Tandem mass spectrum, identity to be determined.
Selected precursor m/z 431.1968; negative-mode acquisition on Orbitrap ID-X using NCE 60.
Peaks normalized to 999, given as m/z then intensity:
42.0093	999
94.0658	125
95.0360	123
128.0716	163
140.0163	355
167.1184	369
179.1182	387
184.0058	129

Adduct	[M+Cl]-
Formula	C21H28N6O2
Smiles	O=C(NC1CCN(C(=O)CCc2ccccc2)CC1)C1CCc2nnnn2CC1
Name	N-[1-(3-phenylpropanoyl)piperidin-4-yl]-5H,6H,7H,8H,9H-[1,2,3,4]tetrazolo[1,5-a]azepine-7-carboxamide
